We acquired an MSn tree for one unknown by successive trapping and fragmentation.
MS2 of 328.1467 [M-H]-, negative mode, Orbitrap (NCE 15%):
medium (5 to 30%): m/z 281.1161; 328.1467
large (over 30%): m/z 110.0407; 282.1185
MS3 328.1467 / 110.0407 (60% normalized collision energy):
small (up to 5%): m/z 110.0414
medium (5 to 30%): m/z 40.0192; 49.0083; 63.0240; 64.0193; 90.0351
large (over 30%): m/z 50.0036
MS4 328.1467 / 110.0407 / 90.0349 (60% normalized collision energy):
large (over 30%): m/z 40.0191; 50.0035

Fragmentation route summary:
C18H19FN3O2-, minus C12H14N2O2 gives C6H5FN-, minus FH gives C6H4N-
Anyone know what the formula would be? C18H20FN3O2. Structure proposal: COc1ccccc1N1CCC(NC(=O)Nc2cccc(F)c2)C1.
